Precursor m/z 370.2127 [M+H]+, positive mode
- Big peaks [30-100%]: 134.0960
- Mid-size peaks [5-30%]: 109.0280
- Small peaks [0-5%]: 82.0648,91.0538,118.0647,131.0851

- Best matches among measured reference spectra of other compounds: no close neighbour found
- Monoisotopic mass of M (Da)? 369.2052
- Molecular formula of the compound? C21H27N3O3
- Precursor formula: C21H28N3O3+
- Total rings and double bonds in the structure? 10
- Connectivity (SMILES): Cc1occc1C(=O)NC1CCN(C(=O)C(c2ccccc2)N(C)C)CC1
- MS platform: Orbitrap ID-X
- Collision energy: NCE 60
